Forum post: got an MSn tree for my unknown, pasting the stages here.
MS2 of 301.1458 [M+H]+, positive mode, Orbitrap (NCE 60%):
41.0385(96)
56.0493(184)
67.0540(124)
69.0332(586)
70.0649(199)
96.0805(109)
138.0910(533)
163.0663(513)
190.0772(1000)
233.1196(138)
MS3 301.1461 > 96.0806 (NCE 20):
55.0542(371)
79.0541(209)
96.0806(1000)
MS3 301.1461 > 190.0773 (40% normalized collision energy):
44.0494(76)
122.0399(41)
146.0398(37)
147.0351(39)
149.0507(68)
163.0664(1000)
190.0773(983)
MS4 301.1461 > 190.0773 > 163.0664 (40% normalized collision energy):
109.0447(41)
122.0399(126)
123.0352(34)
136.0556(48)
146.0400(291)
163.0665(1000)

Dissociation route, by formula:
C16H18FN4O+ -(C10H8FN3O)-> C6H10N+
C16H18FN4O+ -(C6H9NO)-> C10H9FN3+ -(CHN)-> C9H8FN2+
Formula: C16H17FN4O
Smiles: O=C(C1CC1)N1CCN(c2ncnc3ccc(F)cc23)CC1
